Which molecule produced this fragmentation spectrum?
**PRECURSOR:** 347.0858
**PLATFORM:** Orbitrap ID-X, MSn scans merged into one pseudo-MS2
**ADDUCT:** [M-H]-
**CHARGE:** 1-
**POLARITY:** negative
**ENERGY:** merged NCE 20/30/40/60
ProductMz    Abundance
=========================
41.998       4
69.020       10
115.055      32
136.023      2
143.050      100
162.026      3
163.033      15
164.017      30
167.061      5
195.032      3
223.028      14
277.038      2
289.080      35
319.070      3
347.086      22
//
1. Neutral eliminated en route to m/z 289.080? C2H2O2
2. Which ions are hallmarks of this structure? 41.998 = cyanate
3. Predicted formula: C20H16N2O2S
4. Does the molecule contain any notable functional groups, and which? amide; benzene ring; thiazole
5. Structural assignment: Cc1cccc2sc(NC(=O)COc3ccc4ccccc4c3)nc12
